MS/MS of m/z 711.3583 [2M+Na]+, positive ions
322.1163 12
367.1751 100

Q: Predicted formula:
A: C18H24N4O3
Q: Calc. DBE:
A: 9
Q: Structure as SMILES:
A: CN(C)C(=O)NC1CCCN(C(=O)CC2C(=O)Nc3ccccc32)C1
Q: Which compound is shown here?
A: 3,3-dimethyl-1-{1-[2-(2-oxo-2,3-dihydro-1H-indol-3-yl)acetyl]piperidin-3-yl}urea
Q: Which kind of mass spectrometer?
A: Bruker timsTOF Pro 2
Q: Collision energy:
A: stepped 20/40/60 eV
Q: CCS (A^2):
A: 244.4
